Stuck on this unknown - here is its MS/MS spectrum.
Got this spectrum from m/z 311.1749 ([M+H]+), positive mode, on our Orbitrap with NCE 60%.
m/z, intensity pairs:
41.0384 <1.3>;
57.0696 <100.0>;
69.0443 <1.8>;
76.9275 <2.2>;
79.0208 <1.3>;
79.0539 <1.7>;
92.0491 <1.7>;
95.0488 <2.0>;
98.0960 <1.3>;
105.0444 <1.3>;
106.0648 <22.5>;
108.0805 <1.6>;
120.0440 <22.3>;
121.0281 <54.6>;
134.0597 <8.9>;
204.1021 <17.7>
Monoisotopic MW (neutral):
310.1681
Formula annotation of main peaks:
204.1021 C12H14NO2+; 134.0597 C8H8NO+; 120.0440 C7H6NO+; 106.0648 C7H8N+; 57.0696 C4H9+
What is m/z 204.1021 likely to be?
C12H14NO2+
What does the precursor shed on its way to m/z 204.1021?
C7H9N
Empirical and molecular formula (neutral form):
C19H22N2O2
Substructure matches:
amide; benzene ring
Any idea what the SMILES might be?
CN(C(=O)c1ccc(NC(=O)C(C)(C)C)cc1)c1ccccc1
